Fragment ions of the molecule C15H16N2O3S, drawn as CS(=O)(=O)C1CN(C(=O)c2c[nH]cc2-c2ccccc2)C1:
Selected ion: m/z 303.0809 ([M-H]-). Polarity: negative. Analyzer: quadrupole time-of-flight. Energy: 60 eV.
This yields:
140.0503:1.00 167.0615:0.80 78.9851:0.50 182.0487:0.25 170.0621:0.20 142.0656:0.17 223.0913:0.06 154.0531:0.05 142.0611:0.04 168.0441:0.03
CCS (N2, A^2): 195.9
